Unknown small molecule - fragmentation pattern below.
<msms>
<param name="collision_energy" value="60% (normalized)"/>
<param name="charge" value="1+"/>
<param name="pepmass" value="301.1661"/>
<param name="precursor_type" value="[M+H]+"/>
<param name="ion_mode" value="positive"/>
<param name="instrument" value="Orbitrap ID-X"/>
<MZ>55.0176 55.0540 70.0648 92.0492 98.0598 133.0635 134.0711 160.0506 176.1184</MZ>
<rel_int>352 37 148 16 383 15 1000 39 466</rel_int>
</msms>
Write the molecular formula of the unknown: C16H20N4O2. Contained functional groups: amide; lactam; benzene ring; imidazole. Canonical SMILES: O=C(Nc1nc2ccccc2n1CCC)C1CCCC(=O)N1.
